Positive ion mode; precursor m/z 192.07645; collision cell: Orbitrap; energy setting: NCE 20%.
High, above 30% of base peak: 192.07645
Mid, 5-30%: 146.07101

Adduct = [M+H]+
Neutral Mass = 191.0695
Formula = C9H9N3O2
Groups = carboxylic acid; pyrazole; pyrimidine
Name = 2,5-dimethylpyrazolo[1,5-a]pyrimidine-7-carboxylic acid
Smiles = Cc1cc(C(=O)O)n2nc(C)cc2n1
